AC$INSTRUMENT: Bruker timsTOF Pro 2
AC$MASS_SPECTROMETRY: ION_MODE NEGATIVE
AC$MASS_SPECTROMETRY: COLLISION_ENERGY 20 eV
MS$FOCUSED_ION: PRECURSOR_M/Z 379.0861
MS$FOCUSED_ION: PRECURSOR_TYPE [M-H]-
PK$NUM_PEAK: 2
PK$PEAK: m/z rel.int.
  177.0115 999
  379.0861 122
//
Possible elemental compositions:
C21H17ClN2O3 (+1.6 ppm), C9H23ClFN6O3PS (-7.6 ppm), C13H24Cl2F2N2O2S (+7.9 ppm), C11H21FO13 (-8.5 ppm), C13H18ClFN4O6 (+9.2 ppm); 169 CHNOPSFCl formulas within 10 ppm
Formula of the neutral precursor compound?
C21H17ClN2O3
Elemental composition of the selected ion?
C21H16ClN2O3-
2D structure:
NC(=O)C1Cc2ccccc2N1C(=O)COc1ccc(Cl)c2ccccc12
